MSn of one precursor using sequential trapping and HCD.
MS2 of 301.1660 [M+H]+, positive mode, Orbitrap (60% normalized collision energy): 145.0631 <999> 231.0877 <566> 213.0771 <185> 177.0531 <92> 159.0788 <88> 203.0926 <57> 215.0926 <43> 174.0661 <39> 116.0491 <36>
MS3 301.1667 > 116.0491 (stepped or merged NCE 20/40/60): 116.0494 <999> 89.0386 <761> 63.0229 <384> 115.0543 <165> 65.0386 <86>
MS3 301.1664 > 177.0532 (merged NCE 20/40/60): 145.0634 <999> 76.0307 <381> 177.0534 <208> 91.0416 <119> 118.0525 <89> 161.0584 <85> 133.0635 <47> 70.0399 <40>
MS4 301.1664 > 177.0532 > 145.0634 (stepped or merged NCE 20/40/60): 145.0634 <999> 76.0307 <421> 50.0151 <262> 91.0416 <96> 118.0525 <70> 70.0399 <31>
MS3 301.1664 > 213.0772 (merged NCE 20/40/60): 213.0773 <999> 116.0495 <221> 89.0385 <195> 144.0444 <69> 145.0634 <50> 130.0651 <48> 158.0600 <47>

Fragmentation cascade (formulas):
C16H21N4O2+ -(C8H15N3O2)-> C8H6N+
C16H21N4O2+ -(C5H12O)-> C11H9N4O+
1. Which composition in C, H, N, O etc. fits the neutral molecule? C16H20N4O2
2. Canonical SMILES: c1cc(C(=O)N2CCOCC2(C)CC)ccc1-n1cnnc1
